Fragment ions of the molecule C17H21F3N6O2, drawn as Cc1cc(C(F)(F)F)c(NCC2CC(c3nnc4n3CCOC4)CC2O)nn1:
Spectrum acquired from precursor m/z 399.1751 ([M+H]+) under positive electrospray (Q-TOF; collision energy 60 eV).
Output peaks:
204.1138:100 106.0660:92 160.0873:60[C9H10N3+] 190.0594:49[C7H7F3N3+] 178.0590:33[C6H7F3N3+] 79.0553:26 82.0410:20 77.0397:20 190.0979:18[C10H12N3O+] 132.0815:17 126.0674:15 159.0793:14 189.0891:13 170.0527:11[C7H6F2N3+] 146.0720:11 105.0705:10
